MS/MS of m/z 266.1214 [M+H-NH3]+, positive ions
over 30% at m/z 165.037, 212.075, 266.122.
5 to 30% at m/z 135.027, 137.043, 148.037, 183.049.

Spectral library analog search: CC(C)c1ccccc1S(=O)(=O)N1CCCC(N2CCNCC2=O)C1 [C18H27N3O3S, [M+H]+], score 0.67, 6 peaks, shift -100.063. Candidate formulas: C14H22N2O2S (+1.7 ppm), C11H20F2N2O4 (+5.5 ppm), C7H19FN8OS (+7.1 ppm), C10H22N2O7 (-7.2 ppm), C16H20F2O2 (-8.7 ppm); 21 CHNOPSFCl formulas within 10 ppm. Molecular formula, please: C14H22N2O2S. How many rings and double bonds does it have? 5. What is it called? 1-{1-[2-(propan-2-yl)benzenesulfonyl]pyrrolidin-2-yl}methanamine. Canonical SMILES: CC(C)c1ccccc1S(=O)(=O)N1CCCC1CN. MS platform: Bruker timsTOF Pro 2. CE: 20 eV. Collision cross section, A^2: 155.1.
